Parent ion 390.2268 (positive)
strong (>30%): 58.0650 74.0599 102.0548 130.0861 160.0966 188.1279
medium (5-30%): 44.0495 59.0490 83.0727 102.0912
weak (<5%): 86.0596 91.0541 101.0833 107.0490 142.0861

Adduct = [M]+
Formula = C22H32NO5+
Smiles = CCOC(=O)C[N+]1(C)CCC(OC(=O)C(O)(c2ccccc2)C2CCCC2)C1
Name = Sofpironium
Instrument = Orbitrap ID-X
Collision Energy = NCE 60%
